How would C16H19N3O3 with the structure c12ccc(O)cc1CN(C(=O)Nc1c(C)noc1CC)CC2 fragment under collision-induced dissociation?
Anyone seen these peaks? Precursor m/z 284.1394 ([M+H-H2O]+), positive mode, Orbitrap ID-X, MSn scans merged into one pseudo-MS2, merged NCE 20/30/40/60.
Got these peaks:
strong (>30%): 122.071
medium (5-30%): 54.034 77.038 79.054 91.054 95.060 103.054 105.070 135.080
weak (<5%): 42.034 68.049 95.049
